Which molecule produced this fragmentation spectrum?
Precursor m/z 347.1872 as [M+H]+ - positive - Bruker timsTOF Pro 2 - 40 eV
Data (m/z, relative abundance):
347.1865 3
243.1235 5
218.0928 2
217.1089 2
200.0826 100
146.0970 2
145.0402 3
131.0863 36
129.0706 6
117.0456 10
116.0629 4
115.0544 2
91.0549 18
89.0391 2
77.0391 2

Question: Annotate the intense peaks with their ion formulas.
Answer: 243.1235 C13H15N4O+, 200.0826 C11H10N3O+, 131.0863 C10H11+, 129.0706 C10H9+, 116.0629 C9H8+, 91.0549 C7H7+
Question: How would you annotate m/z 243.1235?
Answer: C13H15N4O+
Question: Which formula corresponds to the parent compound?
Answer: C21H22N4O
Question: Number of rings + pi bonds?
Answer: 13
Question: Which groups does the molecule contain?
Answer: amide; benzene ring
Question: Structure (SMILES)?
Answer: CCc1nc(C(=O)N2Cc3ccccc3CC2C)nn1-c1ccccc1
